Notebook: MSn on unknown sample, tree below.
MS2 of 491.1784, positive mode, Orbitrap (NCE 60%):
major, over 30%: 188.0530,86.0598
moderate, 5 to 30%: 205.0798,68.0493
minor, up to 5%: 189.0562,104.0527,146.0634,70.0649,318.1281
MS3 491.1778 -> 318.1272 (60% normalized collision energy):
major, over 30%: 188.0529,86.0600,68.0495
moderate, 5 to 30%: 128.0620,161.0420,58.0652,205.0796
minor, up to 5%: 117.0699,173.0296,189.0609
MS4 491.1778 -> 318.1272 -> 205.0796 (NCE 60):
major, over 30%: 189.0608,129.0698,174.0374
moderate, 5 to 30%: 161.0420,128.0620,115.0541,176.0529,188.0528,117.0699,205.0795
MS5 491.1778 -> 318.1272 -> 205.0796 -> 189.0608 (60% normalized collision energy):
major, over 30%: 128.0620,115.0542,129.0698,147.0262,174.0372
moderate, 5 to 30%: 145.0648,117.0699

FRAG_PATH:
C23H31N4O4S2+ -(C7H11NO2S)-> C16H20N3O2S+ -(C5H7NO2)-> C11H13N2S+ -(H2N)-> C11H11NS+
{"adduct": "[M+H]+", "formula": "C23H30N4O4S2", "smiles": "CC(=O)NC(C(=O)N1CC(O)CC1C(=O)NCc1ccc(-c2scnc2C)cc1)C(C)(C)S"}
